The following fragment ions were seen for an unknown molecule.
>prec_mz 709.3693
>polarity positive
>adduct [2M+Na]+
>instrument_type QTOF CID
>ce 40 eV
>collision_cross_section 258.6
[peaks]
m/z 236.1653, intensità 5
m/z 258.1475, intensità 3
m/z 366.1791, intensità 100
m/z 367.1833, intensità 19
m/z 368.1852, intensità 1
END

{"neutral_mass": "343.1896", "precursor_ion": "C38H50N6NaO6+", "fragments": "366.1791 C19H25N3NaO3+", "formula": "C19H25N3O3", "smiles": "O=C(CCc1nc(-c2ccco2)no1)N(CC1CC1)C1CCCCC1", "name": "N-cyclohexyl-N-(cyclopropylmethyl)-3-[3-(furan-2-yl)-1,2,4-oxadiazol-5-yl]propanamide"}
